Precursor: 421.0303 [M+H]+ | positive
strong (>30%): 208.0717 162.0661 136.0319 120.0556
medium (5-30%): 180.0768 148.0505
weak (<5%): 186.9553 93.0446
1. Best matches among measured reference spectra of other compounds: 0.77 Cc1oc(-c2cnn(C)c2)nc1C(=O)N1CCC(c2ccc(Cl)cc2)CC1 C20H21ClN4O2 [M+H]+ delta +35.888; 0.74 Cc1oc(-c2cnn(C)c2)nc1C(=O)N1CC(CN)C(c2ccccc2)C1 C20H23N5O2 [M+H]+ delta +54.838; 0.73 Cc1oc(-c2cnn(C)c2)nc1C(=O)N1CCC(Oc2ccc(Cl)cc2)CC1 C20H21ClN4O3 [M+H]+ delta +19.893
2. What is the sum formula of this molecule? C17H14BrFN4O3
3. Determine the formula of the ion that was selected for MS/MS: C17H15BrFN4O3+
4. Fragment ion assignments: 162.0661 C8H8N3O+, 148.0505 C7H6N3O+, 136.0319 C8H5FO+, 120.0556 C6H6N3+
5. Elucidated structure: O=C(NC1COc2cc(F)c(Br)cc21)c1nc(-c2cnn(C)c2)oc1C
6. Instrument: Orbitrap ID-X
7. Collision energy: NCE 60%
